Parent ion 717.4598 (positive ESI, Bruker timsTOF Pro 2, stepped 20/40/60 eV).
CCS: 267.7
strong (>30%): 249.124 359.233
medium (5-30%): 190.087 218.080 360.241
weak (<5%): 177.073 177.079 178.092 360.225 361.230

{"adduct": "[2M+H]+", "formula": "C21H30N2O3", "smiles": "CN(C(=O)COc1ccc(N2CCCC2=O)cc1)C1CCCCCCC1"}
